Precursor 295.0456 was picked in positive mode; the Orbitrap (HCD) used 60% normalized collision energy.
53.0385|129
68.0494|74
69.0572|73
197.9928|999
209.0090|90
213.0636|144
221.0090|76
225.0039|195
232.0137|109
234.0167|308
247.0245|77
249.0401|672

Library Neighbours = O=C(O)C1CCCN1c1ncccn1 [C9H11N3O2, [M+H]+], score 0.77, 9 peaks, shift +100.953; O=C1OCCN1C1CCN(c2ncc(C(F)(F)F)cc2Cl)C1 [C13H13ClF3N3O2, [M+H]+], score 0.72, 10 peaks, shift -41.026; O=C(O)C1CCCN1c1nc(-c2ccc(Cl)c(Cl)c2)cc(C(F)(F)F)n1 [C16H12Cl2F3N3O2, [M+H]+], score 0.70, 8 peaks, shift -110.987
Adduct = [M+H]+
Formula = C11H10ClF3N2O2
Fragments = 249.0401 C10H9ClF3N2+, 247.0245 C10H7ClF3N2+, 234.0167 C9H6ClF3N2+, 232.0137 C10H6ClF3N+, 225.0039 C7H5ClF3N2O+, 213.0636 C10H8F3N2+, 209.0090 C7H5ClF3N2+, 53.0385 C4H5+
Smiles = O=C(O)C1CCCN1c1ncc(C(F)(F)F)cc1Cl
